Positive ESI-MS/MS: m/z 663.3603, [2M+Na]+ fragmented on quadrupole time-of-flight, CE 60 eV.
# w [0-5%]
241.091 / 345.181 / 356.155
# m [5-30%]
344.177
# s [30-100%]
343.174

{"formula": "C16H24N4O3", "smiles": "C1CC1c1n[nH]c(C2CC(OC)CN2C(=O)COCC2CC2)n1", "name": "1-[(2S,4R)-2-(3-cyclopropyl-1H-1,2,4-triazol-5-yl)-4-methoxypyrrolidin-1-yl]-2-(cyclopropylmethoxy)ethan-1-one"}
